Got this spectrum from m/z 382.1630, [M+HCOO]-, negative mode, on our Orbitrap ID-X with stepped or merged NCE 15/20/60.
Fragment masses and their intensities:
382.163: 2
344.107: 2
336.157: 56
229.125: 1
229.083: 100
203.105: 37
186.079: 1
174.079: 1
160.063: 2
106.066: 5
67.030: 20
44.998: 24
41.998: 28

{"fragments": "336.157 C17H18N7O-; 229.083 C10H9N6O-; 203.105 C9H11N6-", "diagnostic_ions": "41.998 = cyanate", "formula": "C17H19N7O", "rdbe": "12", "groups": "urea; benzene ring; pyrazole", "smiles": "Cc1ccc(NC(=O)NCCNc2ccc(-n3cccn3)nn2)cc1"}
